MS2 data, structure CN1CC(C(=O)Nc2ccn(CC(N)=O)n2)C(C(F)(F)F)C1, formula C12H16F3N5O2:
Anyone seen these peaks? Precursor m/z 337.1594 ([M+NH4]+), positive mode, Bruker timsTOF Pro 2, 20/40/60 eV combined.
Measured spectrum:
91.0554 ... 18
115.0555 ... 9
117.0709 ... 32
128.0629 ... 19
129.0707 ... 31
131.0866 ... 54
141.0709 ... 12
143.0867 ... 23
155.0863 ... 6
185.1333 ... 29
224.1443 ... 6
226.1603 ... 25
228.1395 ... 11
242.1551 ... 23
306.1169 ... 100 = C11H15F3N5O2+
337.1590 ... 33
CCS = 172.8
